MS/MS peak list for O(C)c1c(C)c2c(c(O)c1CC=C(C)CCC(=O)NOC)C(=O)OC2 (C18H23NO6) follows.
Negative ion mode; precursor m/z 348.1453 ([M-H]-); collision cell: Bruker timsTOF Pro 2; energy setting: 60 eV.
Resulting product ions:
131.050 28 C9H7O-
159.045 42 C10H7O2-
187.076 50 C12H11O2-
191.035 100 C10H7O4-
199.077 30 C13H11O2-
201.092 61 C13H13O2-
203.035 60
245.082 31 C14H13O4-
